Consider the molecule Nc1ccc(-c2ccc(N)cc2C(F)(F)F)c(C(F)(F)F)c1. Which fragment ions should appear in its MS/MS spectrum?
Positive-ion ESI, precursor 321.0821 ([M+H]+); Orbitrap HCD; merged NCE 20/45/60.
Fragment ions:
high (>30%) | 281.070 [C14H9F4N2+] 321.082 [C14H11F6N2+]
mid (5-30%) | 185.063 212.074 [C13H9FN2+] 232.080 [C13H10F2N2+] 234.052 [C13H7F3N+] 235.060 [C13H8F3N+] 241.057 254.058 261.063 [C14H8F3N2+] 284.049 [C14H7F5N+]
low (<5%) | 192.068 215.054 [C13H7F2N+] 244.036 252.087 [C13H11F3N2+] 264.043 [C14H6F4N+]
